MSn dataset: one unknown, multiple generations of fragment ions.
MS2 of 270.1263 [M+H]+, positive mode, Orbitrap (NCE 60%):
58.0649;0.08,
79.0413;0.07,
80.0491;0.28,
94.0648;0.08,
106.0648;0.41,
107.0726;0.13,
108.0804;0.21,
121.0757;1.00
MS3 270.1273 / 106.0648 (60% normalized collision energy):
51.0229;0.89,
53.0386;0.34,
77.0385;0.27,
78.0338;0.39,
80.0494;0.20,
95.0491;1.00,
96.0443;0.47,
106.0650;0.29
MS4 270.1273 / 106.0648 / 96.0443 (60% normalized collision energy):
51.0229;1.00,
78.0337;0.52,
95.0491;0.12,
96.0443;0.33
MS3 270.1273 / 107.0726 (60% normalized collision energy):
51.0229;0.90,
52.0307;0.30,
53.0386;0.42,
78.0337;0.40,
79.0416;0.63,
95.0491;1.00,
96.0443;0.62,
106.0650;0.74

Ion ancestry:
C12H20N3O2S+, minus C5H12N2O2S gives C7H8N+
C12H20N3O2S+, minus C5H11N2O2S gives C7H9N+
FORMULA: C12H19N3O2S
SMILES: CC(c1cccnc1)N(C)S(=O)(=O)N1CCCC1
